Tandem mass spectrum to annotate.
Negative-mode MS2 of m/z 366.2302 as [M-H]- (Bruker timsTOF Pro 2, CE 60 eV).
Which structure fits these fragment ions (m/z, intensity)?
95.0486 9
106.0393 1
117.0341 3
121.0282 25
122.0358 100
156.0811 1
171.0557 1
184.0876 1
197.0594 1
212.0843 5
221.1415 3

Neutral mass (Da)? 367.2372. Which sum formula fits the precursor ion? C21H28N5O-. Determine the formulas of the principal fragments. 212.0843 C12H10N3O-; 122.0358 C5H4N3O-; 121.0282 C5H3N3O-. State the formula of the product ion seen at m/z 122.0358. C5H4N3O-. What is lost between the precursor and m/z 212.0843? C9H18N2. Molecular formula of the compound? C21H29N5O. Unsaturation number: 10. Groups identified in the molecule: tertiary amine; urea; benzene ring; piperazine; pyrazole. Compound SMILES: Cc1cc(NC(=O)N2CCN(C3CCCC3)CC2)n(Cc2ccccc2)n1.
